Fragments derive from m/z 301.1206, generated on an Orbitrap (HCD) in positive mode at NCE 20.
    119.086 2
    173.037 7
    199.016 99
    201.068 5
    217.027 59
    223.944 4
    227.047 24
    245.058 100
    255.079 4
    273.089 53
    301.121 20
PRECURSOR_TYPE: [M+H]+. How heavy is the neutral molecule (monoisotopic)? 300.1127. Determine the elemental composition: C14H21O5P. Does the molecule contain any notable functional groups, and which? ester, benzene ring. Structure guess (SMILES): CCOC(=O)c1ccc(CP(=O)(OCC)OCC)cc1.
